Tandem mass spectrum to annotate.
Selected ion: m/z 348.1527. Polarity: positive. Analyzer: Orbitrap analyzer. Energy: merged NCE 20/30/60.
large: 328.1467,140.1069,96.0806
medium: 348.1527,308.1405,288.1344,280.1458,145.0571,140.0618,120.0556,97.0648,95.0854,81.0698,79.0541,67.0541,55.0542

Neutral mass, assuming [M+H]+: 348.1527 - 1.0073 = 347.1454 Da.
For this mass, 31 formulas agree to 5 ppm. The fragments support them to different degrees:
C20H23ClFNO +0.6 ppm, 86%
C15H20F3N3O3 -0.7 ppm, 94%
C19H23FNO2P +1.1 ppm, 86%
C16H24F2NO3P -2.2 ppm, 86%
C8H20F3N9OS -2.7 ppm, 93%
Equal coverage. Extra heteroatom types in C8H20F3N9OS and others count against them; C15H20F3N3O3 stands (-0.7 ppm, RDBE 6).
Major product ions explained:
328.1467 C15H20F2N3O3+, loss of hydrogen fluoride (FH)
145.0571 C6H7F2N2+, loss of C9H14FNO3
140.1069 C8H14NO+, loss of C7H7F3N2O2
96.0806 C6H10N+, loss of C9H11F3N2O3
81.0698 C6H9+, loss of C9H12F3N3O3
Bond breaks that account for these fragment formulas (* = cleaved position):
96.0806 *CC1CCCN(*)C1
Candidate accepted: Cn1cc(CC(=O)N2CCCC(CCC(=O)O)C2)c(C(F)(F)F)n1, C15H20F3N3O3.
